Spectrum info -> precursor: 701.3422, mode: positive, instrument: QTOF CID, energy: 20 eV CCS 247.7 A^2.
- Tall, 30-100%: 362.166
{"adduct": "[2M+Na]+", "formula": "C17H23F2N3O2", "precursor_ion": "C34H46F4N6NaO4+"}
